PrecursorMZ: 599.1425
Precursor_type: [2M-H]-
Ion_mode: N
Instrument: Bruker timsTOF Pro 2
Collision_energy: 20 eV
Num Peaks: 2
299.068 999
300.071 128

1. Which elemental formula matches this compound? C15H12N2O5
2. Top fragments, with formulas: 299.068 C15H11N2O5-
